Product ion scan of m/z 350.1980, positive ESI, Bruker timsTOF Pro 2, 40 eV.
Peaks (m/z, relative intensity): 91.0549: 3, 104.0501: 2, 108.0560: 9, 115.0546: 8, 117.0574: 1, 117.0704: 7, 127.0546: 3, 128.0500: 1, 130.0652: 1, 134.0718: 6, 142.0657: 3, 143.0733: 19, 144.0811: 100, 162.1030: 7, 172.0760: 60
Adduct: [M+H]+
Formula: C20H23N5O
Smiles: O=C(NC1CCN(c2ncccn2)CC1)c1cccc(N2CC=CC2)c1
